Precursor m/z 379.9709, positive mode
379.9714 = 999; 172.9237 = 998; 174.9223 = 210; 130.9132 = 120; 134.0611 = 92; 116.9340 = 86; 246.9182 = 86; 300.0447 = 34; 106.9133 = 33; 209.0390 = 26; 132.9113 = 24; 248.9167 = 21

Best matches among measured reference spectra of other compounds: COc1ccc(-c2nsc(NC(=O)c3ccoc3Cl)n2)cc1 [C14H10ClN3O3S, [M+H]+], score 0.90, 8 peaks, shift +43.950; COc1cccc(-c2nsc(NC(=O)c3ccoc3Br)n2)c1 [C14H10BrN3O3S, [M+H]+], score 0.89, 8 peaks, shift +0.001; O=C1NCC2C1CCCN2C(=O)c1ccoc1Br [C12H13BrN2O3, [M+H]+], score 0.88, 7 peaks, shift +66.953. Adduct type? [M+H]+. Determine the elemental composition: C14H10BrN3O3S. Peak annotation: 300.0447 C14H10N3O3S+, 172.9237 C5H2BrO2+, 116.9340 C3H2Br+. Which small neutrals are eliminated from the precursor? BrH (hydrogen bromide) to 300.0447. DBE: 11. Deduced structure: COc1ccc(-c2nsc(NC(=O)c3ccoc3Br)n2)cc1. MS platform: Bruker timsTOF Pro 2. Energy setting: stepped 20/40/60 eV. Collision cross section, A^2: 174.5.
